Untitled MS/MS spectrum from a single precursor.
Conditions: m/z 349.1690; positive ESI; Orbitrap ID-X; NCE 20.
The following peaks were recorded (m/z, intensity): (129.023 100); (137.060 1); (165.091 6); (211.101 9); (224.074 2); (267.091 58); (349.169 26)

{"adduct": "[M+H]+", "formula": "C17H24N4O2S", "smiles": "CCOc1ccc(OCCSc2nnnn2C2CCCCC2)cc1"}
